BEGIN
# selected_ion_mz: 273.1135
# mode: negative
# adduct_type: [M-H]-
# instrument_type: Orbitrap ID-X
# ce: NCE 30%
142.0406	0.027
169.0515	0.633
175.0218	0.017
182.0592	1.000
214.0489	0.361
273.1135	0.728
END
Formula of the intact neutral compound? C17H14N4. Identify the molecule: Senexin A. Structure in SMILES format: N#Cc1ccc2ncnc(NCCc3ccccc3)c2c1.
